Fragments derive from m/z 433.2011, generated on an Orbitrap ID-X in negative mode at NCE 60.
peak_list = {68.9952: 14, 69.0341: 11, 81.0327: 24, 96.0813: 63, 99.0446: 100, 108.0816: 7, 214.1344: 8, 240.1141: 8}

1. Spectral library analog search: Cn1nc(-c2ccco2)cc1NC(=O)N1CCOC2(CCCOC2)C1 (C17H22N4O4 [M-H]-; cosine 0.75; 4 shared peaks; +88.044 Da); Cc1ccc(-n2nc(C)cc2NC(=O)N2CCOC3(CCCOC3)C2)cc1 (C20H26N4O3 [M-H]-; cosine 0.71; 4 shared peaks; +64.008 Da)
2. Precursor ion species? [M+Cl]-
3. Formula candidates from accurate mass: C22H30N4O3 (-0.2 ppm), C15H30N10OS (-2.0 ppm), C15H27FN10O2 (+3.6 ppm); 30 CHNOPSFCl formulas within 5 ppm
4. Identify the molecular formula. C22H30N4O3
5. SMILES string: CC(C)c1ccc(Cn2nccc2NC(=O)N2CCOC3(CCCOC3)C2)cc1
